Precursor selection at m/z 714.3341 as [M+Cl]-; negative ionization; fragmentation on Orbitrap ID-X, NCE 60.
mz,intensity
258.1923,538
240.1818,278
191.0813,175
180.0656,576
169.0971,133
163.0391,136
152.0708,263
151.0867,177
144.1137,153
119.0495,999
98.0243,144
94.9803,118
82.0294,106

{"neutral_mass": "679.3653", "formula": "C30H49N9O9", "fragments": "258.1923 C11H24N5O2-, 240.1818 C11H22N5O-, 144.1137 C6H14N3O-", "class": "Amino acids, peptides, and analogues", "name": "Thymopentin", "smiles": "CC(C)C(NC(=O)C(CC(=O)O)NC(=O)C(CCCCN)NC(=O)C(N)CCCN=C(N)N)C(=O)NC(Cc1ccc(O)cc1)C(=O)O"}
